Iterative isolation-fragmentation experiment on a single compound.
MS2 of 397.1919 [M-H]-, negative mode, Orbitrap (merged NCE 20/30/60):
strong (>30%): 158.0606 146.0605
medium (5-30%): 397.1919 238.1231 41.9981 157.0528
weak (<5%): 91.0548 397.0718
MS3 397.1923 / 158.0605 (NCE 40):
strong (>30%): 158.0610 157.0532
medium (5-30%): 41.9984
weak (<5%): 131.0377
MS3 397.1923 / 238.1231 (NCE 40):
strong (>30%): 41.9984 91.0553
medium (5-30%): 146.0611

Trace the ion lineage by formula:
C26H25N2O2-, minus C16H17NO gives C10H8NO-
C26H25N2O2-, minus C10H9NO gives C16H16NO-
Formula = C26H26N2O2
Smiles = CC(NC(=O)C(Cc1ccccc1)Cc1ccccc1)c1ccc2c(c1)CC(=O)N2
